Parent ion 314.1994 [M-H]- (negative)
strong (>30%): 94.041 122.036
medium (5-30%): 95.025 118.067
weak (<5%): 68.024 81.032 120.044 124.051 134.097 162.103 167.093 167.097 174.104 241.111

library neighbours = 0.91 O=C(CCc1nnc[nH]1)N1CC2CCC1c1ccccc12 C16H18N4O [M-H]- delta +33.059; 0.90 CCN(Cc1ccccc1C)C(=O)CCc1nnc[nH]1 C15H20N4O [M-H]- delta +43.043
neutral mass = 315.2059
formula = C17H25N5O
groups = amide, tertiary amine, benzene ring
smiles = n1nc[nH]c1CCC(=O)N(CC)Cc1ccc(CN(C)C)cc1
instrument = Bruker timsTOF Pro 2
collision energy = 40 eV
ccs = 184.9
